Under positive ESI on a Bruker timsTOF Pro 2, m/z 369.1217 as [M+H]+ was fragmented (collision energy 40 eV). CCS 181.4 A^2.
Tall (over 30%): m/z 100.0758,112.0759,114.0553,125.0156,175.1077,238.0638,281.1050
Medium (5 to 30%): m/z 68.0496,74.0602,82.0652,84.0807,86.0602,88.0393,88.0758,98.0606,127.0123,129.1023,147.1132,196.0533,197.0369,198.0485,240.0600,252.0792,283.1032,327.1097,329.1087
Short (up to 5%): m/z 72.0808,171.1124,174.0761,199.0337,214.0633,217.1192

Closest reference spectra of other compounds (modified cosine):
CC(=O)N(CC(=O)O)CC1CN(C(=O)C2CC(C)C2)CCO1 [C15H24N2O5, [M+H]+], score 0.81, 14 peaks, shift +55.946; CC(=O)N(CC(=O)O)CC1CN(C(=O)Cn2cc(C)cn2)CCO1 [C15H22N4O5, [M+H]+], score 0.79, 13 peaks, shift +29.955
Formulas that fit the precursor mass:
C17H21ClN2O5 (+1.4 ppm), C11H16N10O3S (+4.5 ppm), C9H18F2N10S2 (+5.1 ppm); 119 CHNOPSFCl formulas within 10 ppm
Based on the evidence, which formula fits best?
C17H21ClN2O5
Interpreted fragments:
125.0156 C7H6Cl+; 114.0553 C5H8NO2+; 100.0758 C5H10NO+
Structurally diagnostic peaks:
125.0156 = chlorobenzyl, 100.0758 = methylene-morpholinium
Proposed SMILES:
CC(=O)N(CC(=O)O)CC1CN(C(=O)Cc2cccc(Cl)c2)CCO1
